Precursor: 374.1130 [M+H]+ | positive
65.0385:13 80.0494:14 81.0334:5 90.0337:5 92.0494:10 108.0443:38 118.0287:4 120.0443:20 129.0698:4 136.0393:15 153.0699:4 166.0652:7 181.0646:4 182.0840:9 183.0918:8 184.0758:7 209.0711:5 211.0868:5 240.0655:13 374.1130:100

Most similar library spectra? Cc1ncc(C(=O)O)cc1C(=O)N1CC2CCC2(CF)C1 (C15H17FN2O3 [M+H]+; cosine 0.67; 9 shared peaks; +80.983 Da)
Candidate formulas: C21H15N3O4 (-1.4 ppm), C14H12FN9O3 (+2.7 ppm), C11H24N3O7PS (-4.1 ppm); 59 CHNOPSFCl formulas within 5 ppm
Molecular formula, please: C21H15N3O4
What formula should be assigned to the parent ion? C21H16N3O4+
Fragmentation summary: 65.0385 C5H5+
Superclass/class: Organoheterocyclic compounds > Azoles > Triazoles
Putative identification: Deferasirox
Can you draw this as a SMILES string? O=C(O)c1ccc(-n2nc(-c3ccccc3O)nc2-c2ccccc2O)cc1
Instrument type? Orbitrap ID-X
Which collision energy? stepped or merged NCE 20/60
